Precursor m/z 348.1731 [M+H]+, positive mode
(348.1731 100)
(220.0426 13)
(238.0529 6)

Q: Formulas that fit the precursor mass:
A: C15H29ClF3NS (-0.9 ppm), C11H22FN9OS (+1.8 ppm), C18H25N3O2S (-2.7 ppm); 27 CHNOPSFCl formulas within 5 ppm
Q: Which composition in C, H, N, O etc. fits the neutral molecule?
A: C18H25N3O2S
Q: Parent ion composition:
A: C18H26N3O2S+
Q: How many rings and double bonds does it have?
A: 8
Q: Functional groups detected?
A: amide; tertiary amine; pyridine; piperazine; thiophene
Q: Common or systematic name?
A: 5-ETHYL-2-METHYL-3-[4-(PROPAN-2-YL)PIPERAZINE-1-CARBONYL]-4H,5H-THIENO[3,2-C]PYRIDIN-4-ONE
Q: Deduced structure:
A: c12c(C(=O)N3CCN(C(C)C)CC3)c(C)sc1ccn(CC)c2=O
Q: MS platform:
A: Orbitrap ID-X
Q: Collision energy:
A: NCE 20
